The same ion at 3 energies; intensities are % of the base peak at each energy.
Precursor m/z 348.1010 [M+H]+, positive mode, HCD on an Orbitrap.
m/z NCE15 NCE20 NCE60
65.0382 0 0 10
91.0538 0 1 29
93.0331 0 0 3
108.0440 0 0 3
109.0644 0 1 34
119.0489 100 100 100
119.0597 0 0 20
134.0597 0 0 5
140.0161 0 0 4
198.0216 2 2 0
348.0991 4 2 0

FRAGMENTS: 119.0597 C7H7N2+, 119.0489 C8H7O+, 91.0538 C7H7+
FORMULA: C16H17N3O4S
SMILES: CC(=O)Nc1ccc(S(=O)(=O)NNC(=O)c2cccc(C)c2)cc1
